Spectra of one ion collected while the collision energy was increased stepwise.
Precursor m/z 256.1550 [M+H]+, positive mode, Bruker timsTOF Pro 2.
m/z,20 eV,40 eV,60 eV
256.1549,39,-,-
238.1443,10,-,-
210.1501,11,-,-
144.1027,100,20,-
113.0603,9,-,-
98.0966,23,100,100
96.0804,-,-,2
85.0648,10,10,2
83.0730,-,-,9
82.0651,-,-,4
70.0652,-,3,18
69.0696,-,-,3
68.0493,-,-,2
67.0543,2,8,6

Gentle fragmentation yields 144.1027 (C7H14NO2+) as the main ion, while stronger fragmentation makes 98.0966 (C6H12N+) the main ion.
1. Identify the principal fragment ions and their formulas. 210.1501 C12H20NO2+; 144.1027 C7H14NO2+; 98.0966 C6H12N+; 85.0648 C5H9O+; 70.0652 C4H8N+
2. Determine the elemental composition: C13H21NO4
3. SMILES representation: CC1CCCN(C(=O)C2CCCOC2)C1C(=O)O
